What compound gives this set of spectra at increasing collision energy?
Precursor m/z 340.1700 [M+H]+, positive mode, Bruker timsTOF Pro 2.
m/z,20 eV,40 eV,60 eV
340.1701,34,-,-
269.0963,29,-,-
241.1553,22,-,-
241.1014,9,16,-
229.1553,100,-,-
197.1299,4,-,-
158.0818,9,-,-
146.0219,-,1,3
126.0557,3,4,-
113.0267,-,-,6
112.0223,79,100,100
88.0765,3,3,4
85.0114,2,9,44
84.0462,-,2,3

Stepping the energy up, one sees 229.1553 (C11H21N2O3+) lose its lead to 112.0223 (C5H6NS+).
1. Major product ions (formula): 269.0963 C12H17N2O3S+, 241.1553 C12H21N2O3+, 241.1014 C11H17N2O2S+, 229.1553 C11H21N2O3+, 112.0223 C5H6NS+
2. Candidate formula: C16H25N3O3S
3. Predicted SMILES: C(CC)N1CC(C(=O)N(CCOC)Cc2scnc2C)CC1=O
